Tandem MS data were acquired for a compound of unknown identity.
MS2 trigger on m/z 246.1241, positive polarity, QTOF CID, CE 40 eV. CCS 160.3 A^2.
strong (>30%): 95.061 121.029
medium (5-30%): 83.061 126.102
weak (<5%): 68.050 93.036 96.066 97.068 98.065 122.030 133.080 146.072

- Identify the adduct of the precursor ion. [M+H]+
- What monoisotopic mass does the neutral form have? 245.1164
- Which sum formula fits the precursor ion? C13H16N3O2+
- Key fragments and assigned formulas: 126.102 C6H12N3+; 121.029 C7H5O2+; 95.061 C5H7N2+; 83.061 C4H7N2+
- Precursor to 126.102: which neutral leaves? C7H4O2
- Which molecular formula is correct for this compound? C13H15N3O2
- Structure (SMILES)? c1ccc(O)c(C(=O)N(C)Cc2cnn(C)c2)c1
- So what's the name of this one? 2-hydroxy-N-methyl-N-[(1-methyl-1H-pyrazol-4-yl)methyl]benzamide
